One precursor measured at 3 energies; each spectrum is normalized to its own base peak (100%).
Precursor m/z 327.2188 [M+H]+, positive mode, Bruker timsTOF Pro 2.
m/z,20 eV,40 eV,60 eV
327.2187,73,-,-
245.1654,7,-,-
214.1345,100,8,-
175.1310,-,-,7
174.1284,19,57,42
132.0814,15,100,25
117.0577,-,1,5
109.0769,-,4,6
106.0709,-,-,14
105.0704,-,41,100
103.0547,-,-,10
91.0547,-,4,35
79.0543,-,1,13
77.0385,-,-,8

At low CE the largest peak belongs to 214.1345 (C13H16N3+); by high CE, 105.0704 (C8H9+) is largest.
FORMULA	C19H26N4O
SMILES	Cc1cnn(CCNC(C(=O)N2CCCCC2)c2ccccc2)c1
